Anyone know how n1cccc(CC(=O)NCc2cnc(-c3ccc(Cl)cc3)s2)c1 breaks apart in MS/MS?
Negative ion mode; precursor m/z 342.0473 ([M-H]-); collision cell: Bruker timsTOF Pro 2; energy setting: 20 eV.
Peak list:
92.0504 : 100 C6H6N-, 111.9854 : 60, 171.0566 : 31, 193.9831 : 82 C9H5ClNS-, 248.9899 : 76 C11H6ClN2OS-, 342.0477 : 99 C17H13ClN3OS-
Ion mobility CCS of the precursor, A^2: 185.0
